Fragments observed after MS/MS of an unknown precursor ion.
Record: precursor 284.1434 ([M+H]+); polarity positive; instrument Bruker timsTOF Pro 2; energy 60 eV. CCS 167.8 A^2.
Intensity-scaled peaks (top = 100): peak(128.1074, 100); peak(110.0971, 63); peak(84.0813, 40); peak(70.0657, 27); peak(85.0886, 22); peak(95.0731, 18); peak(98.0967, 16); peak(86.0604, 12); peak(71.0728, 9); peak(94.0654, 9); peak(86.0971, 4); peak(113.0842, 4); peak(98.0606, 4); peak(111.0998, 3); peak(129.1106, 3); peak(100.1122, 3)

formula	C13H21N3O2S
groups	amide, tertiary amine, morpholine, thiazole
smiles	Cc1nc(NC(=O)CN2CC(C)OC(C)C2)sc1C
